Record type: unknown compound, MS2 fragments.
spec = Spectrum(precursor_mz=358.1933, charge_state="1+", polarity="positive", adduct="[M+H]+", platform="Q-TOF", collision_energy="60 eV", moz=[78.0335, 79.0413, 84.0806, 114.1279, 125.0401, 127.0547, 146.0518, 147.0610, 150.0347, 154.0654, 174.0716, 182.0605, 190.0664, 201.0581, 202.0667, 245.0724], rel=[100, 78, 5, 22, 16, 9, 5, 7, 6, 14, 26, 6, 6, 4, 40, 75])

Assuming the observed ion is [M+H]+, M is 358.1933 - 1.0073 = 357.1860 Da.
The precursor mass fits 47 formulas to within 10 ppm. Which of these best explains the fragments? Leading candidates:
C13H24FN9S +0.2 ppm, 81%
C20H24FN3O2 +2.2 ppm, 99%
C23H23N3O +5.4 ppm, 87%
C13H21F2N9O +6.5 ppm, 86%
m/z 174.0716 -> C11H9FN+ (from C20H24FN3O2); no match within C23H23N3O.
The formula C20H24FN3O2 best accounts for the observed fragments, at +2.2 ppm and RDBE 10.
What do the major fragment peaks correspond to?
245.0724 C13H10FN2O2+, loss of C7H15N
202.0667 C12H9FNO+, loss of C8H16N2O
174.0716 C11H9FN+, loss of C9H16N2O2
79.0413 C5H5N+, loss of C15H20FN2O2
78.0335 C5H4N+, loss of C15H21FN2O2
Cleaved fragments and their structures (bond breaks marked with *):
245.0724 *C(=O)NCc1ccc(Oc2cccnc2)c(F)c1
202.0667 *Cc1ccc(Oc2cccnc2)c(F)c1
79.0413 *c1cccnc1
78.0335 *c1cccnc1
Our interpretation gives N-{[3-fluoro-4-(pyridin-3-yloxy)phenyl]methyl}-4-methylazepane-1-carboxamide (C20H24FN3O2): CC1CCCN(C(=O)NCc2ccc(Oc3cccnc3)c(F)c2)CC1
